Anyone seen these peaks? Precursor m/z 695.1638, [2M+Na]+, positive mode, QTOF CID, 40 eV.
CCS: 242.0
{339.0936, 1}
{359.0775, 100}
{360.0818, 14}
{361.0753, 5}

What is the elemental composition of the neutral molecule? C16H17ClN2O4. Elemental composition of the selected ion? C32H34Cl2N4NaO8+.
